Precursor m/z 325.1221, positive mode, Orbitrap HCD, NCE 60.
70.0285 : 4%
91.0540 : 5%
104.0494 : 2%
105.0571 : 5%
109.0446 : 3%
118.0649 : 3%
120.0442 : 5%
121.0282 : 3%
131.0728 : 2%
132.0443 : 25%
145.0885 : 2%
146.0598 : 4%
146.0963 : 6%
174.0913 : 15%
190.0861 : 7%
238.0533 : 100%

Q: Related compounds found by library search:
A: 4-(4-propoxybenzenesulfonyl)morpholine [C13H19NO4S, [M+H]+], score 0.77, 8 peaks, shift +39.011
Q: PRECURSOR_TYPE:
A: [M+H]+
Q: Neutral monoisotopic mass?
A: 324.1144
Q: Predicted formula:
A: C15H20N2O4S
Q: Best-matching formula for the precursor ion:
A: C15H21N2O4S+
Q: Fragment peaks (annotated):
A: 238.0533 C11H12NO3S+, 190.0861 C11H12NO2+, 174.0913 C11H12NO+, 146.0963 C10H12N+, 132.0443 C8H6NO+
Q: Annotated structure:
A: O=C(c1ccc(N2CCCCS2(=O)=O)cc1)N1CCOCC1
